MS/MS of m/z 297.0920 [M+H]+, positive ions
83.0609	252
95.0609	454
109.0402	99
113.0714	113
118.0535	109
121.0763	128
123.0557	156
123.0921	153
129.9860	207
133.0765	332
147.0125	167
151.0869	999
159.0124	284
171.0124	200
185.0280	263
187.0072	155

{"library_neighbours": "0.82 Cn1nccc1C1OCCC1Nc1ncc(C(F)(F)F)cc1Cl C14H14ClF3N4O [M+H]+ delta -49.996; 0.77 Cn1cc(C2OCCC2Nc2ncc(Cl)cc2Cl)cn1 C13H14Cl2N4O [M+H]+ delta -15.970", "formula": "C13H14ClFN4O", "precursor_ion": "C13H15ClFN4O+", "smiles": "Cn1nccc1C1OCCC1Nc1ncc(Cl)cc1F", "instrument": "Bruker timsTOF Pro 2", "collision_energy": "40 eV", "ccs": "166.2"}
